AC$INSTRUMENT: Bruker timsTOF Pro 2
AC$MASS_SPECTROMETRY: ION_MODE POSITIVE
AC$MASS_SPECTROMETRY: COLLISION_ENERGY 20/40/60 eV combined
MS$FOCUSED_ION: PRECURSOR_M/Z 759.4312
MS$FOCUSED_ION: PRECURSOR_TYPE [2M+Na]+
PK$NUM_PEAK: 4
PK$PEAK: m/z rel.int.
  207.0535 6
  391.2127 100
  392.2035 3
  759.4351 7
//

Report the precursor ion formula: C42H56N8NaO4+. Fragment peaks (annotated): 207.0535 C11H8N2NaO+. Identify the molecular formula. C21H28N4O2. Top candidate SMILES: O=C(NCc1cccc2cccnc12)N1CCC(CN2CCOCC2)CC1.
